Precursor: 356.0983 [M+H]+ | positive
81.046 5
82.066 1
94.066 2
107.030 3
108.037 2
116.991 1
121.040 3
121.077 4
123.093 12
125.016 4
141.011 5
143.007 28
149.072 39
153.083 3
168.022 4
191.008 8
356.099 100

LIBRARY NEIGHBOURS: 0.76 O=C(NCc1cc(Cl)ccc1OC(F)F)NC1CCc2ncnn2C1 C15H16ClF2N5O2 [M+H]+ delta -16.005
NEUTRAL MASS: 355.0899
FORMULA: C16H16ClF2N3O2
PRECURSOR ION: C16H17ClF2N3O2+
RDBE: 9
SMILES: c1(C(=O)NCc2cc(Cl)ccc2OC(F)F)cnn2c1CCCC2
NAME: N-{[5-chloro-2-(difluoromethoxy)phenyl]methyl}-4H,5H,6H,7H-pyrazolo[1,5-a]pyridine-3-carboxamide
INSTRUMENT: Bruker timsTOF Pro 2
COLLISION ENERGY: 20/40/60 eV combined
CCS: 184.1
